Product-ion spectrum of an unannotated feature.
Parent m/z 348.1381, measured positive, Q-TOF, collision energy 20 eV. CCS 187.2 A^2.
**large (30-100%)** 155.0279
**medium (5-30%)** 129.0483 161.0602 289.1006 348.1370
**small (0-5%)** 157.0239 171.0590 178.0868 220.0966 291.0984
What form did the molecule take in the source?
[M+H]+
Based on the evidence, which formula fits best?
C17H21N3O3S
State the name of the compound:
N-(4,5-dimethyl-1,3-thiazol-2-yl)-3-acetamido-3-(4-methoxyphenyl)propanamide
Proposed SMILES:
COc1ccc(C(CC(=O)Nc2nc(C)c(C)s2)NC(C)=O)cc1
